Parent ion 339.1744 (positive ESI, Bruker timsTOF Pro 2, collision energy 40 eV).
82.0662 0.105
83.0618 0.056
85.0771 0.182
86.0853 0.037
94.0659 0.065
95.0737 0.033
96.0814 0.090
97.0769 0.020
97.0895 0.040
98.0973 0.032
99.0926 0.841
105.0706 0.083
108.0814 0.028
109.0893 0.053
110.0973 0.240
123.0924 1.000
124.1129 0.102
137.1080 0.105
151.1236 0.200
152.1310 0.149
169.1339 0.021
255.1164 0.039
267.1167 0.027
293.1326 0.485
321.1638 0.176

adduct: [M+H]+
formula: C17H26N2O3S
smiles: C1CC(O)(CN2CCN(S(=O)(=O)c3ccc(C)cc3C)CC2)C1
name: 1-{[4-(2,4-dimethylbenzenesulfonyl)piperazin-1-yl]methyl}cyclobutan-1-ol
